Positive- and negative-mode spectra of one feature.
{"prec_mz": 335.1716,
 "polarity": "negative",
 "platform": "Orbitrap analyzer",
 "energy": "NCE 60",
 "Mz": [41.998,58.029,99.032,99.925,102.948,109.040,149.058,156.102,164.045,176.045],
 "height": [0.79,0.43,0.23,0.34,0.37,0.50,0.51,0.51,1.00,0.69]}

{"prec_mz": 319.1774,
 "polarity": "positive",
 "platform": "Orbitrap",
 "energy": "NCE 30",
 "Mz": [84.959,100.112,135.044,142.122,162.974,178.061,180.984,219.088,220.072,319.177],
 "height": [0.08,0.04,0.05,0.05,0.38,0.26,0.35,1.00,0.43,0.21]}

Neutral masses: 336.1789 from 335.1716 as [M-H]-, 336.1807 from 319.1774 as [M+H-H2O]+.
Identify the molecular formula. C16H24N4O4. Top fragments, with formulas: from the [M+H-H2O]+ precursor, 220.072 C10H10N3O3+, 219.088 C10H11N4O2+, 178.061 C8H8N3O2+, 142.122 C8H16NO+, 100.112 C6H14N+. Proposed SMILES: CCC(C)C(CO)NC(=O)CCc1c(C)[nH]c2cc(=O)[nH]n2c1=O.
